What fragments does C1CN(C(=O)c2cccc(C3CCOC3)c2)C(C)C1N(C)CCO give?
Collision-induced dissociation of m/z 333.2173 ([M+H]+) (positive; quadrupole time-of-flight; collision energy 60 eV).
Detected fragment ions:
[
Mz = 79.0545; rel = 3; ann = C6H7+
Mz = 84.0815; rel = 3; ann = C5H10N+
Mz = 91.0549; rel = 98; ann = C7H7+
Mz = 103.0550; rel = 8; ann = C8H7+
Mz = 105.0333; rel = 3; ann = C7H5O+
Mz = 105.0704; rel = 8; ann = C8H9+
Mz = 107.0500; rel = 7; ann = C7H7O+
Mz = 115.0548; rel = 17; ann = C9H7+
Mz = 117.0701; rel = 9; ann = C9H9+
Mz = 119.0497; rel = 100; ann = C8H7O+
Mz = 119.0857; rel = 6; ann = C9H11+
Mz = 127.0541; rel = 12; ann = C10H7+
Mz = 128.0626; rel = 25; ann = C10H8+
Mz = 131.0500; rel = 5; ann = C9H7O+
Mz = 131.0863; rel = 3; ann = C10H11+
Mz = 132.0573; rel = 6; ann = C9H8O+
Mz = 142.1223; rel = 3; ann = C8H16NO+
Mz = 147.0815; rel = 18; ann = C10H11O+
Mz = 157.0660; rel = 2; ann = C11H9O+
Mz = 175.0759; rel = 74; ann = C11H11O2+
]
